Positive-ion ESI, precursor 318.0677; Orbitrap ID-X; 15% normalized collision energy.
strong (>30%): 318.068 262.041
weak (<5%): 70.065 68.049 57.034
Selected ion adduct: [M+H]+. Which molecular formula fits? C12H16ClN3O3S. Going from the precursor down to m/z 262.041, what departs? C3H4O. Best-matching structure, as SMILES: CCC(=O)N1CCC(NS(=O)(=O)c2cncc(Cl)c2)C1.
